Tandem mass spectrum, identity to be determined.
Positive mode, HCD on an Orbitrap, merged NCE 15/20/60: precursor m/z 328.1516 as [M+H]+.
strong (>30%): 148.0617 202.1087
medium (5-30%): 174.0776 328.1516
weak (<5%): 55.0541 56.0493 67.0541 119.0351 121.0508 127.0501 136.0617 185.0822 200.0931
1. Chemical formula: C15H17N7O2
2. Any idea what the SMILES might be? COc1cnc(OC2CCN(c3ncnc4nc[nH]c34)CC2)nc1
3. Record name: 6-{4-[(5-methoxypyrimidin-2-yl)oxy]piperidin-1-yl}-9H-purine
